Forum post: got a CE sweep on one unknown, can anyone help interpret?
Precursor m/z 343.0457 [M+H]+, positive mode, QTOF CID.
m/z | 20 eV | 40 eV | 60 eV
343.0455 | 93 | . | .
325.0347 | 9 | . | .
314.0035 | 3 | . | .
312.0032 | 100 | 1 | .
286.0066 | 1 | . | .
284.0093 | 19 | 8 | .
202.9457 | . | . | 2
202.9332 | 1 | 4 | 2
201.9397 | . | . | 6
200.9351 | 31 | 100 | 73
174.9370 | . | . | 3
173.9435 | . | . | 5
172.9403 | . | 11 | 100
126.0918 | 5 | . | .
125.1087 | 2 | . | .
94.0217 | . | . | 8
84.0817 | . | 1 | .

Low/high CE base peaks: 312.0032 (C13H12BrFNO2+) / 172.9403 (C6H3BrF+).
- Product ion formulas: 312.0032 C13H12BrFNO2+, 284.0093 C12H12BrFNO+, 200.9351 C7H3BrFO+, 172.9403 C6H3BrF+
- Which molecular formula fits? C14H16BrFN2O2
- Record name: 1-(3-bromo-5-fluorobenzoyl)-N-methylpiperidine-3-carboxamide
- Any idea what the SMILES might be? CNC(=O)C1CCCN(C(=O)c2cc(F)cc(Br)c2)C1
